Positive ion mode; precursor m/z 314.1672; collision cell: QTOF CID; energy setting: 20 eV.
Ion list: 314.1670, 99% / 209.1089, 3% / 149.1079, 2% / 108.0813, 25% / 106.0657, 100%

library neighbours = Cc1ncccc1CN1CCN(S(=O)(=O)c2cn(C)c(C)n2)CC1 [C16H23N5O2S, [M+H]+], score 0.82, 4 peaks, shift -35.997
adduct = [M+H]+
candidate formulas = C9H23N5O7 (+0.6 ppm), C18H20FN3O (+2.8 ppm), C10H24FN5O3S (+4.9 ppm), C13H23N5O2S (+8.6 ppm); 27 CHNOPSFCl formulas within 10 ppm
formula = C18H20FN3O
smiles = Cc1ncccc1CNC1CCN(Cc2ccc(F)cc2)C1=O
